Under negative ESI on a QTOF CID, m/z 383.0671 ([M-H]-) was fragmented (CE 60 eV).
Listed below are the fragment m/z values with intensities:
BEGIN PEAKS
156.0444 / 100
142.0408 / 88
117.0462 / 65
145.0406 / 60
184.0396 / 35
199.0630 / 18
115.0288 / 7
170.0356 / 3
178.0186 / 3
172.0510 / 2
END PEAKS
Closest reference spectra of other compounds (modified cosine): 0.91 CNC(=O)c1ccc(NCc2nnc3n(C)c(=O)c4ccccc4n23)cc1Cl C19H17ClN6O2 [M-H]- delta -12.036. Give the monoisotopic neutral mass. 384.0738. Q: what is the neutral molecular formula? C17H13ClN6O3. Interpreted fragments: 199.0630 C10H7N4O-; 170.0356 C9H4N3O-. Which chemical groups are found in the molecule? aniline nitrogen, nitro, benzene ring, pyrimidine, aryl chloride. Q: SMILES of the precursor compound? Cn1c(=O)c2ccccc2n2c(CNc3ccc(Cl)c([N+](=O)[O-])c3)nnc12.
